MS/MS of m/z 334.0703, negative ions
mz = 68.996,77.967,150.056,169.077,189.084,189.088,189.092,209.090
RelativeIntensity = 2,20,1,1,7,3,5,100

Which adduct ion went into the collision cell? [M+HCOO]-
Give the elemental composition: C8H14F3N3O3S
Best-matching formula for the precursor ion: C9H15F3N3O5S-
Major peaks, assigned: 209.090 C8H12F3N2O-; 189.084 C8H11F2N2O-; 77.967 NO2S-
The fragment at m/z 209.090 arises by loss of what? CH3NO4S
Suggested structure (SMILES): NS(=O)(=O)N1CCC(C(=O)NCC(F)(F)F)CC1
Which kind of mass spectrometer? Bruker timsTOF Pro 2
Which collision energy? 40 eV
CCS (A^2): 162.4
